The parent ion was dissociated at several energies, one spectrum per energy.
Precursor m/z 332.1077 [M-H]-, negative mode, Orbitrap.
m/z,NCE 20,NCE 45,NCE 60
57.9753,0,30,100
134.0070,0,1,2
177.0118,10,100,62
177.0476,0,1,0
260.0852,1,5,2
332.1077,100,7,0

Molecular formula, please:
C16H19N3O3S
Candidate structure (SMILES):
CCOC(=O)N1CCC(n2c(=S)[nH]c3ccccc3c2=O)CC1
